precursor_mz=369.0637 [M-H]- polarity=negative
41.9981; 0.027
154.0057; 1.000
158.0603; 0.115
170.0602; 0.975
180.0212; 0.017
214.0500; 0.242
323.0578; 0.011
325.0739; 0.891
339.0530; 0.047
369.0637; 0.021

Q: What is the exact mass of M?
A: 370.0720
Q: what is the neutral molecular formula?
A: C19H15ClN2O4
Q: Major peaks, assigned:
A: 325.0739 C18H14ClN2O2-; 214.0500 C12H8NO3-; 170.0602 C11H8NO-; 158.0603 C10H8NO-; 154.0057 C7H5ClNO-
Q: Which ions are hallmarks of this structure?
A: 41.9981 = cyanate
Q: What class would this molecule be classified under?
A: Benzene and substituted derivatives / Benzoic acids and derivatives
Q: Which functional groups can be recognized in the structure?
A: carboxylic acid; amide; benzene ring; pyridine; aryl chloride
Q: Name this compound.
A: rebamipide
Q: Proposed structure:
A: c1cc(C(=O)NC(Cc2cc(=O)[nH]c3ccccc23)C(=O)O)ccc1Cl
Q: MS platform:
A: Orbitrap ID-X
Q: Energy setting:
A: NCE 20%
